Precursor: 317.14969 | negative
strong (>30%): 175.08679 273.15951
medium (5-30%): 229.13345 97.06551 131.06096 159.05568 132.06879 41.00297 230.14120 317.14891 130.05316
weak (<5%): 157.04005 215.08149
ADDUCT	[M-H]-
CANDIDATE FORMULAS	C12H23ClN6O2 (-0.4 ppm), C14H26ClF3O2 (-1.2 ppm), C17H22N2O4 (-3.1 ppm); 17 CHNOPSFCl formulas within 5 ppm
FORMULA	C17H22N2O4
PRECURSOR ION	C17H21N2O4-
CLASS	Organoheterocyclic compounds / Indoles and derivatives
NAME	5-[(1-acetyl-2,3-dihydro-1H-indol-5-yl)amino]-3,3-dimethyl-5-oxopentanoic acid
SMILES	CC(=O)N1CCc2cc(NC(=O)CC(C)(C)CC(=O)O)ccc21
INSTRUMENT	Orbitrap ID-X, MSn scans merged into one pseudo-MS2
COLLISION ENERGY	merged NCE 20/30/40/60
